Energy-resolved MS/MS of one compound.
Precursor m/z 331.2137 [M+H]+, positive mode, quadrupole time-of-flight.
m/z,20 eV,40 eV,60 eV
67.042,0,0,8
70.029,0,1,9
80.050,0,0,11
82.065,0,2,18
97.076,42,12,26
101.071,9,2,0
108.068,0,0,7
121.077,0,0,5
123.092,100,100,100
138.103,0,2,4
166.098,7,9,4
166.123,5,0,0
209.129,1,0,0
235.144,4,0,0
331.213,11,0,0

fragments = 123.092 C7H11N2+; 97.076 C5H9N2+; 80.050 C5H6N+
formula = C18H26N4O2
smiles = Cc1cccc(OC(C)CNC(=O)NC(C)c2cn(C)nc2C)c1
